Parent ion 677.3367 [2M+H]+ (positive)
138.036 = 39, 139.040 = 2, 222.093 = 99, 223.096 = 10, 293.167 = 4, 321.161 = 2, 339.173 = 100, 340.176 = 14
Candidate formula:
C17H23FN2O4
SMILES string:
CC(C)CC(=O)Nc1ccc(C(=O)NC(C(=O)O)C(C)C)cc1F
Putative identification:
(2S)-2-{[3-fluoro-4-(3-methylbutanamido)phenyl]formamido}-3-methylbutanoic acid
Instrument:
Bruker timsTOF Pro 2
Collision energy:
stepped 20/40/60 eV
Collision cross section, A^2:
262.4
